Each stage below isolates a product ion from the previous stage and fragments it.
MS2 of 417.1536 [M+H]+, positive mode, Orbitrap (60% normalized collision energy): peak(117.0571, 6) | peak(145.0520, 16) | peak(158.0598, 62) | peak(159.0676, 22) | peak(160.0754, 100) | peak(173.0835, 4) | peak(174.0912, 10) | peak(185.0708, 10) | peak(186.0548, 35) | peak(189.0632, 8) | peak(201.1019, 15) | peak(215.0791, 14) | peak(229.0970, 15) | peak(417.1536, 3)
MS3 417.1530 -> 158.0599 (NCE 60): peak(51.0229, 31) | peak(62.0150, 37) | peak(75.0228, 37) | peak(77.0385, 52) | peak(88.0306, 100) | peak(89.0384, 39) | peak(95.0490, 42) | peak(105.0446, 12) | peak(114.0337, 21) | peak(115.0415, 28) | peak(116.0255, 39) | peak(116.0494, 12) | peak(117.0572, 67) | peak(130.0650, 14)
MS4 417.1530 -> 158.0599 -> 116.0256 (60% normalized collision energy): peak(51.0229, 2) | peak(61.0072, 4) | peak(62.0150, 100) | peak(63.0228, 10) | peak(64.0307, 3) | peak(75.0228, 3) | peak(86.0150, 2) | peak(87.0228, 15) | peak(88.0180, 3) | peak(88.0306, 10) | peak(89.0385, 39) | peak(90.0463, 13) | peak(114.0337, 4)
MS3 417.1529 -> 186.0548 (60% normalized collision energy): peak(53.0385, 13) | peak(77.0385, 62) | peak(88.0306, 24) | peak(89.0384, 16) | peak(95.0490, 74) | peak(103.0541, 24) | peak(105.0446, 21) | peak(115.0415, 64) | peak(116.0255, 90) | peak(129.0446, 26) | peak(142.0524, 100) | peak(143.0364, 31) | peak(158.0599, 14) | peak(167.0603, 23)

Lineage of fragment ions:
C21H20F3N4O2+ -(C11H12F3N3O)-> C10H8NO+ -(C2H4N)-> C8H4O+
C21H20F3N4O2+ -(C10H12F3N3)-> C11H8NO2+
Determine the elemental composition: C21H19F3N4O2. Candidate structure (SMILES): COc1ccc2nccc(C(=O)N3CCN(c4ccc(C(F)(F)F)cn4)CC3)c2c1.
